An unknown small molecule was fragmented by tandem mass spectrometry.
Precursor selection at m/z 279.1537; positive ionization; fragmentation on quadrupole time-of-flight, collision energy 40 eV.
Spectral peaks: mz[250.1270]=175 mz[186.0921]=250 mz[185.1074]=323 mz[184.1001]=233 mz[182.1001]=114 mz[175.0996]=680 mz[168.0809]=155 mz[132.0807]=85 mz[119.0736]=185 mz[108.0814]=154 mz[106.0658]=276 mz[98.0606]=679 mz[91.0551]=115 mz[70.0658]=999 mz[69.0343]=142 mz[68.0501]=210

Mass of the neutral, [M+H]+ basis: 279.1537 - 1.0073 = 278.1464 Da
Within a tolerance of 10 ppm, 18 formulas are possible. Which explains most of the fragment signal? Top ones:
C15H22N2OS +4.1 ppm, 97%
C8H19FN8S +9.6 ppm, 83%
C12H18N6O2 -9.7 ppm, 91%
C12H18N6O2 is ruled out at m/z 182.1001, a fragment that C15H22N2OS explains as C10H16NS+.
best_formula=C15H22N2OS ppm_error=+4.1 rdbe=6
Peak-by-peak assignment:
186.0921 C12H12NO+, loss of C3H11NS
185.1074 C12H13N2+, loss of C3H10OS
184.1001 C12H12N2+, loss of C3H11OS
175.0996 C11H13NO+, loss of C4H10NS
106.0658 C7H8N+, loss of C8H15NOS
98.0606 C5H8NO+, loss of C10H15NS
70.0658 C4H8N+, loss of C11H15NOS; pyrrolinium (proline/pyrrolidine immonium)
The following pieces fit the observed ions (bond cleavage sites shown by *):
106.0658 *Cc1cccc(N*)c1
98.0606 *C(=O)C1CCNC1
70.0658 *C1CCNC1
This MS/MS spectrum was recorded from CC(C)SCc1cccc(NC(=O)C2CCNC2)c1, which has the formula C15H22N2OS.
